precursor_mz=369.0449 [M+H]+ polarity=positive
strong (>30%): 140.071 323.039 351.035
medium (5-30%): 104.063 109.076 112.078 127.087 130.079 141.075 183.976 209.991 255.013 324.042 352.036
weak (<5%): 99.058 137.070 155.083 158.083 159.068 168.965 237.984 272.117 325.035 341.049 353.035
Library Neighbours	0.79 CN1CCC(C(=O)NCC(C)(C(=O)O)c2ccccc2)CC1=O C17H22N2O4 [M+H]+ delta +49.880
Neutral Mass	368.0372
Formula	C15H17BrN2O4
Fragments	351.035 C15H16BrN2O3+; 323.039 C14H16BrN2O2+; 255.013 C10H12BrN2O+; 140.071 C7H10NO2+; 109.076 C6H9N2+
Neutral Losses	H2O (water) to 351.035; CH2O2 (formic acid (or H2O + CO)) to 323.039
Smiles	O=C(O)CCCC(=O)N1CCNC(=O)C1c1ccc(Br)cc1
Instrument	Bruker timsTOF Pro 2
Collision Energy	stepped 20/40/60 eV
Ccs	178.8
